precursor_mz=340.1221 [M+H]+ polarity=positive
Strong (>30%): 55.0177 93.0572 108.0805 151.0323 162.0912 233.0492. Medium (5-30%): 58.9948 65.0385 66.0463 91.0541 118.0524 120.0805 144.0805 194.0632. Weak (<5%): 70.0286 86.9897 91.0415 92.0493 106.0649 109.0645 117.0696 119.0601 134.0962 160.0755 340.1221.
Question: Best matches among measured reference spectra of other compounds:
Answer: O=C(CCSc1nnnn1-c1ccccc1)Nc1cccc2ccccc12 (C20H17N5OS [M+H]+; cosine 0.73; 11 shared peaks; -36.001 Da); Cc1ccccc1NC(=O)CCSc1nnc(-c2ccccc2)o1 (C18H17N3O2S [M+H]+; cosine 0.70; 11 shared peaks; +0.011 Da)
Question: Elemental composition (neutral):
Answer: C17H17N5OS
Question: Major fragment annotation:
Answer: 233.0492 C10H9N4OS+; 194.0632 C10H12NOS+; 162.0912 C10H12NO+; 120.0805 C8H10N+; 108.0805 C7H10N+; 93.0572 C6H7N+; 58.9948 C2H3S+; 55.0177 C3H3O+
Question: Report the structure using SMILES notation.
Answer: Cc1cccc(NC(=O)CCSc2nnnn2-c2ccccc2)c1
Question: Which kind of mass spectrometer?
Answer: Orbitrap ID-X, MSn scans merged into one pseudo-MS2
Question: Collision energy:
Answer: NCE 15/20/40/60 merged
